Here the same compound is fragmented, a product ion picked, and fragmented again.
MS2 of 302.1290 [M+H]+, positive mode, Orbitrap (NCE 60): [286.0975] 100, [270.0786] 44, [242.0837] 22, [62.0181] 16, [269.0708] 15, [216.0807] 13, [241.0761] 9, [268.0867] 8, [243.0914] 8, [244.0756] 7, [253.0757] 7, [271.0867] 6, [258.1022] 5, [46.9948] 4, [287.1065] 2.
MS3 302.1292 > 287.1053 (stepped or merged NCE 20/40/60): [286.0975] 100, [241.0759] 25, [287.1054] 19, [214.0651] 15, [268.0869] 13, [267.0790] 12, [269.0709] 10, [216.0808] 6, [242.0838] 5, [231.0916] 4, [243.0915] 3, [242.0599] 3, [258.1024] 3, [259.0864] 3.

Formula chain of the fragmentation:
C19H16N3O+ -(CH3)-> C18H13N3O+
FORMULA	C19H15N3O
SMILES	COc1nc(N)c(C#N)c(-c2ccccc2)c1-c1ccccc1
